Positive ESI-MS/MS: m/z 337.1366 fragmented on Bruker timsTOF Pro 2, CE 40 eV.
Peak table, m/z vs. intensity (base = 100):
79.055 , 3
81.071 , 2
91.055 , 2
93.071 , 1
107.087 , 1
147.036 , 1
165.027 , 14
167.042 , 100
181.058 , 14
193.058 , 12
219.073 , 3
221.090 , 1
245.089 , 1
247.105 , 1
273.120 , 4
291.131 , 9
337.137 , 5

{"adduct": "[M+H]+", "neutral_losses": "CH2O2 (formic acid (or H2O + CO)) to 291.131", "formula": "C17H18F2N2O3", "name": "(2R,5S)-5-[1-(4-cyano-2,6-difluorophenyl)piperidin-4-yl]oxolane-2-carboxylic acid", "smiles": "N#Cc1cc(F)c(N2CCC(C3CCC(C(=O)O)O3)CC2)c(F)c1"}
